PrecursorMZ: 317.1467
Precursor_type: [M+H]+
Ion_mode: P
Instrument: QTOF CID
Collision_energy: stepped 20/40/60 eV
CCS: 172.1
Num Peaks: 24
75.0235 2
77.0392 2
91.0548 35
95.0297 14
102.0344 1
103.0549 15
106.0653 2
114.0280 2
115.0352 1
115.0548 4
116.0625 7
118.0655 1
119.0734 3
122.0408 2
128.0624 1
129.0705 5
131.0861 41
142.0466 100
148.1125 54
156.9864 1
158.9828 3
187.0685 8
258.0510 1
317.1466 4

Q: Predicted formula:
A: C18H18F2N2O
Q: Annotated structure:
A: O=C(CNc1cc(F)ccc1F)NCC1(c2ccccc2)CC1
